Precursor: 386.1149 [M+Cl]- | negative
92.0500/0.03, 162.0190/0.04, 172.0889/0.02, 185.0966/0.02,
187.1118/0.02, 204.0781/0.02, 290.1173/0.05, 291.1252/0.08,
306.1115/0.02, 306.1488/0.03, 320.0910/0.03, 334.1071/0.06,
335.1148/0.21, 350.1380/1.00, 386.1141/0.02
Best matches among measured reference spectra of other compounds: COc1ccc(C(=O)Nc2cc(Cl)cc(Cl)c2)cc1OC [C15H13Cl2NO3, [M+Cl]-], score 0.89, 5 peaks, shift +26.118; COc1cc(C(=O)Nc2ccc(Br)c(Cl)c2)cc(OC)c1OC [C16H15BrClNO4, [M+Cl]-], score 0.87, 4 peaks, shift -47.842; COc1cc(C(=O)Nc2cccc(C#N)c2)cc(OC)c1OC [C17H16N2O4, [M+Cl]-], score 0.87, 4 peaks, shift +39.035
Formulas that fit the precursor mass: C16H21F4NO3 (-0.7 ppm), C11H22ClF4N5O (+1.7 ppm), C9H21F4N7OS (-2.7 ppm), C21H21NO4 (-4.4 ppm); 33 CHNOPSFCl formulas within 5 ppm
Best-fit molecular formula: C21H21NO4
Which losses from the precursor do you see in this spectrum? ClH (hydrogen chloride) to 350.1380
Which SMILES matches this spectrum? c1c(C(=O)Nc2ccc(C(=O)O)cc2)ccc2c1C(C)(C)C(=O)C2(C)C
Which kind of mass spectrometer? Orbitrap ID-X
Which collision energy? NCE 15/20/60 merged
